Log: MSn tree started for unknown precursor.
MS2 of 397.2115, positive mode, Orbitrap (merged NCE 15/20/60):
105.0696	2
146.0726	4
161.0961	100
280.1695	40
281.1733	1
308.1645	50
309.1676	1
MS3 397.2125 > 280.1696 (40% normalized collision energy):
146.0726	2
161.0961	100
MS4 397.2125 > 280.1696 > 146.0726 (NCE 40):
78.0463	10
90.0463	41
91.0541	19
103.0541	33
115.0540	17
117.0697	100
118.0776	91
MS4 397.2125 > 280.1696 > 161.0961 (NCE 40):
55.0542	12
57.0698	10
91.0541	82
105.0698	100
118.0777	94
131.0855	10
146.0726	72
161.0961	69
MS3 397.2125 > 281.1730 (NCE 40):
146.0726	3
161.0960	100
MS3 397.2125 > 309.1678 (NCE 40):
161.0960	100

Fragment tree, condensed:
C23H29N2O4+ -(C4H7NO3)-> C19H22NO+ -(C9H12N)-> C10H10O+
C23H29N2O4+ -(C4H7NO3)-> C19H22NO+ -(C8H9N)-> C11H13O+
Adduct: [M+H]+
Formula: C23H28N2O4
Smiles: COC(=O)CNC(=O)C(Cc1ccccc1)NC(=O)c1ccc(C(C)(C)C)cc1
